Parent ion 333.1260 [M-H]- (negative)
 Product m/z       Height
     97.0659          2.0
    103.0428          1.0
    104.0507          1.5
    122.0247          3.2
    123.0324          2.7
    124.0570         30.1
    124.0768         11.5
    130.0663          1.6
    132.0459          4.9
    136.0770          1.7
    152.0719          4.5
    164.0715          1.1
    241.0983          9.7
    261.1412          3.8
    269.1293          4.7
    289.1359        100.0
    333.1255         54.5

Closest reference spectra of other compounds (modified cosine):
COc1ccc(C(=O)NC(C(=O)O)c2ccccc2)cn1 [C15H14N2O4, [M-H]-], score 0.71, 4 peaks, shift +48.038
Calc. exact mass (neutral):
334.1329
Possible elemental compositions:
C17H19FN2O4 (+1.2 ppm), C10H16F2N8O3 (+5.8 ppm), C10H22N8OS2 (-7.6 ppm); 64 CHNOPSFCl formulas within 10 ppm
What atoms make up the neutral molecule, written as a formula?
C17H19FN2O4
Which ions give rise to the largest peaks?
289.1359 C16H18FN2O2-, 124.0768 C7H10NO-, 124.0570 C7H7FN-
Compound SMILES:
Cc1ccc(F)c(N2CCCC(NC(=O)C3(C(=O)O)CC3)C2=O)c1
Best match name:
1-{[1-(2-fluoro-5-methylphenyl)-2-oxopiperidin-3-yl]carbamoyl}cyclopropane-1-carboxylic acid
Which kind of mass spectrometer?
Bruker timsTOF Pro 2
CE:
stepped 20/40/60 eV
Collision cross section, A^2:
182.8
